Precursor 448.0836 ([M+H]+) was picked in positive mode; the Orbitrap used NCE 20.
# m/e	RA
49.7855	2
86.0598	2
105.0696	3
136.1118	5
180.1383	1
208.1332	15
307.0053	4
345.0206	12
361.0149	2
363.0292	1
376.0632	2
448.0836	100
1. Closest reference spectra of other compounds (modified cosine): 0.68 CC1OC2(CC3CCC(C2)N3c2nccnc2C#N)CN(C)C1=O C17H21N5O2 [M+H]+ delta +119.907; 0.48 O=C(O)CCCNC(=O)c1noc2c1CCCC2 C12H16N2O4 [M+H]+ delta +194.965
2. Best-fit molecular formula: C18H21BrF3N3O2
3. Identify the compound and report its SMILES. CC1OC2(CC3CCC(C2)N3c2ncc(C(F)(F)F)cc2Br)CN(C)C1=O
